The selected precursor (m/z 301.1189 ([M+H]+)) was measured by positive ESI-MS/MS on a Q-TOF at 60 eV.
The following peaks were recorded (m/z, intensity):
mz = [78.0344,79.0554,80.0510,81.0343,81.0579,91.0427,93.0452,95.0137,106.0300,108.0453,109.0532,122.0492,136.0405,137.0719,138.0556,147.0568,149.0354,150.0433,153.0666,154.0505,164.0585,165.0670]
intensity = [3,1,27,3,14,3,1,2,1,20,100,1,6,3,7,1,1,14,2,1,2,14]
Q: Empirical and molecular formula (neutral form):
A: C16H16N2O4
Q: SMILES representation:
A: Cn1cc(C(=O)NCC(C(=O)O)c2ccccc2)ccc1=O
